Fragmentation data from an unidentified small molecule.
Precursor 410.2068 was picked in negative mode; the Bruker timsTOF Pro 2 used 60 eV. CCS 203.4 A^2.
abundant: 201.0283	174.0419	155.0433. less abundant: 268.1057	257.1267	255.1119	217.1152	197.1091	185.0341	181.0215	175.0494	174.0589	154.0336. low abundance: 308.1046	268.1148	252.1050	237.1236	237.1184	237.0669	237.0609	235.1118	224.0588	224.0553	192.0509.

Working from [M-H]-: M = 410.2068 + 1.0073 = 411.2141 Da.
We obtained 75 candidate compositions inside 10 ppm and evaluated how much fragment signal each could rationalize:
C21H28F3N3O2 +1.7 ppm, 96%
C19H25N9O2 +2.3 ppm, 93%
C19H33N5OS2 +3.5 ppm, 94%
Scoring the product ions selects C21H28F3N3O2 (mass error +1.7 ppm, RDBE 8).
Peak-by-peak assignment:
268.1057 C13H13F3N3-, loss of C8H14O2
257.1267 C13H16F3N2-, loss of C8H11NO2
255.1119 C13H14F3N2-, loss of C8H13NO2
217.1152 C13H14FN2-, loss of C8H13F2NO2
201.0283 C8H4F3N2O-, loss of C13H23NO
185.0341 C8H4F3N2-, loss of C13H23NO2
181.0215 C8H3F2N2O-, loss of C13H24FNO
175.0494 C7H6F3N2-, loss of C14H21NO2
174.0419 C7H5F3N2-, loss of C14H22NO2
The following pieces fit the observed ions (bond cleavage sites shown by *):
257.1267 *Nc1cc(C(F)(F)F)ccc1NC1CCCCC1
255.1119 *Nc1cc(C(F)(F)F)ccc1NC1CCCCC1
201.0283 *Nc1ccc(C(F)(F)F)cc1NC(*)=O
175.0494 *Nc1ccc(C(F)(F)F)cc1N*
Structure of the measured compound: 1-acetyl-N-[2-(cyclohexylamino)-5-(trifluoromethyl)phenyl]piperidine-4-carboxamide, C21H28F3N3O2, c1(NC(=O)C2CCN(C(C)=O)CC2)cc(C(F)(F)F)ccc1NC1CCCCC1.
